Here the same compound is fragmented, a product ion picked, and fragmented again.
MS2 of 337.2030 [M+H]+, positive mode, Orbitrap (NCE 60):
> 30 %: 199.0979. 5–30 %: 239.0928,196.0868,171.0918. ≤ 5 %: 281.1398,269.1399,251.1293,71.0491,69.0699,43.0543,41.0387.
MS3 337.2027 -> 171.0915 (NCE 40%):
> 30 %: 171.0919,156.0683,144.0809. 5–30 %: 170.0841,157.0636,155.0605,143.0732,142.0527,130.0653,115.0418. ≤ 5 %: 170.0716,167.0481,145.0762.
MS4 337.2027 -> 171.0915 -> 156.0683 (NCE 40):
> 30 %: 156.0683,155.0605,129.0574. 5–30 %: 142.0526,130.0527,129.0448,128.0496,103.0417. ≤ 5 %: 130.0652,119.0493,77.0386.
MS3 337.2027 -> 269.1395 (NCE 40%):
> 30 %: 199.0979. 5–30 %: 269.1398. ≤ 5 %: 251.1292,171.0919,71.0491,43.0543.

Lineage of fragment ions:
C20H25N4O+ -(C9H14N2O)-> C11H11N2+ -(CH3)-> C10H8N2+
C20H25N4O+ -(C5H8)-> C15H17N4O+
Formula	C20H24N4O
Smiles	N(c1nc2cc(C)ccc2cc1-c1noc(CCC)n1)C1CCCC1
Name	N-cyclopentyl-7-methyl-3-(5-propyl-1,2,4-oxadiazol-3-yl)quinolin-2-amine
